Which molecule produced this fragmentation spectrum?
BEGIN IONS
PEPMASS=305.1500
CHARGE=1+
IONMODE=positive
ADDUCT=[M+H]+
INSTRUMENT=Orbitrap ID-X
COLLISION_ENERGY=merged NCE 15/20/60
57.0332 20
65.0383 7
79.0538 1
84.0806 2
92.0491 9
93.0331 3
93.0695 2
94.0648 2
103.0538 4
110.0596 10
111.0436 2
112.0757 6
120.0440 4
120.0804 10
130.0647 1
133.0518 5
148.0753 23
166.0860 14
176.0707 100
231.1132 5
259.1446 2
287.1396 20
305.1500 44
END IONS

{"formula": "C16H20N2O4", "smiles": "CCC(=O)Nc1cccc(C(=O)N2CCCC(C(=O)O)C2)c1"}
